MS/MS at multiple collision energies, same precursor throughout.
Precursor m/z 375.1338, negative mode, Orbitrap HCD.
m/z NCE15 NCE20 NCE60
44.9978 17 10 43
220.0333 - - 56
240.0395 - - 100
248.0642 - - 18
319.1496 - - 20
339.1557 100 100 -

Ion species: [M+Cl]-. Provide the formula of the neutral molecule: C19H23F3O2. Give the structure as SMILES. C(F)(F)(F)C1=CC(=CCCCCCCCC)c2cc(O)c(O)cc21. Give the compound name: (E/Z)-E64FC26.
